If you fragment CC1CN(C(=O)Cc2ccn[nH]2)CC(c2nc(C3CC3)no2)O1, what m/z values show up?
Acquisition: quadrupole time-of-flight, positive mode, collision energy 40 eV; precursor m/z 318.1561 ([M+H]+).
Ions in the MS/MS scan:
72.082 (5%)[C4H10N+] 81.046 (100%)[C4H5N2+] 100.077 (50%)[C5H10NO+] 109.041 (28%)[C5H5N2O+] 210.124 (18%)[C10H16N3O2+]
